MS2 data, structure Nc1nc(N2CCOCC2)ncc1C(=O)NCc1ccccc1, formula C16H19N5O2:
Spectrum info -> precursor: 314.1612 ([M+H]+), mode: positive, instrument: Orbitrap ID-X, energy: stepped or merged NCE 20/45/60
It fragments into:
short | 113.0707,163.0613 [C7H7N4O+],86.0597 [C4H8NO+],94.0397 [C4H4N3+],135.0663 [C6H7N4+]
medium | 91.0540 [C7H7+],95.0237
tall | 314.1612 [C16H20N5O2+],207.0876 [C9H11N4O2+]
